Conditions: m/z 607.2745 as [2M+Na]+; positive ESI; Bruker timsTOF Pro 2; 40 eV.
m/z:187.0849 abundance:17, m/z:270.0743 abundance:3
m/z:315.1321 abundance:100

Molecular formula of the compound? C15H20N2O4. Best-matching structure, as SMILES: c1ccc(C(=O)N(C)C)c(NC(=O)CC(C)(C)C(=O)O)c1.
